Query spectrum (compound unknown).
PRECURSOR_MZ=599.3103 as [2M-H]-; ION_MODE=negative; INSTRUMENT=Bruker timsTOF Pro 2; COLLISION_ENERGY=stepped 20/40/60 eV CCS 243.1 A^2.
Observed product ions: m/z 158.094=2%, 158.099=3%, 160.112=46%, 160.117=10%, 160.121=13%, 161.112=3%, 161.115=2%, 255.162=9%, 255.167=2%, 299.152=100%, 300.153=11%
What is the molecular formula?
C16H20N4O2
Which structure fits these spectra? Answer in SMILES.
N1(Cc2cn(CC(=O)O)nn2)CCCC(C)c2ccccc21
